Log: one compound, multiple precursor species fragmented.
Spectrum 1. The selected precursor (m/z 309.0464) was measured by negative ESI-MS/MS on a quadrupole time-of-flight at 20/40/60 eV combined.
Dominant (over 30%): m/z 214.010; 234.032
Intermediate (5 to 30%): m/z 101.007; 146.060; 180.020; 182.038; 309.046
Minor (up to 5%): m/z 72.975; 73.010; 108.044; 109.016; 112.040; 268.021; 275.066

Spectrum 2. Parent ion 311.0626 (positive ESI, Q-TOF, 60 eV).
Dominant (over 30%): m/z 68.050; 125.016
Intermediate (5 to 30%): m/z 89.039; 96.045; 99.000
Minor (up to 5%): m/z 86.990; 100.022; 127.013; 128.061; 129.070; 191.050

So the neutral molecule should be 310.0537 from 309.0464 as [M-H]-; 310.0553 from 311.0626 as [M+H]+.
{"formula": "C14H15ClN2O2S", "fragments": "from the [M+H]+ precursor, 125.016 C7H6Cl+, 96.045 C5H6NO+, 89.039 C7H5+, 68.050 C4H6N+", "smiles": "Cc1nocc1CSCC(=O)NCc1cccc(Cl)c1"}
